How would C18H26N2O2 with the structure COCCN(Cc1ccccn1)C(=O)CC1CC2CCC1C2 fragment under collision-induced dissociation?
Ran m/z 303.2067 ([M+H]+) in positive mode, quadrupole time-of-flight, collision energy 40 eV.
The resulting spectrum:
strong [> 30 %]:
92.0502 [C6H6N+] / 109.1017 [C8H13+] / 135.0921 [C8H11N2+] / 167.1184 [C9H15N2O+]
medium [5–30 %]:
67.0550 [C5H7+] / 95.0862 [C7H11+] / 118.0658 [C8H8N+]
weak [≤ 5 %]:
80.0503 [C5H6N+] / 94.0655 [C6H8N+] / 106.0658 [C7H8N+] / 271.1810 [C17H23N2O+]
